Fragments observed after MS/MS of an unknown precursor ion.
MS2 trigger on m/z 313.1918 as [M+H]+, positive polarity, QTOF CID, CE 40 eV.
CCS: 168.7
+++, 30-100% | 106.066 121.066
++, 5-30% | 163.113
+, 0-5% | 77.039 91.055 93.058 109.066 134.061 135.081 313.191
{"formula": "C19H24N2O2", "smiles": "COc1ccc(C(C)C(C)NC(=O)CCc2ccncc2)cc1", "name": "N-[3-(4-methoxyphenyl)butan-2-yl]-3-(pyridin-4-yl)propanamide"}
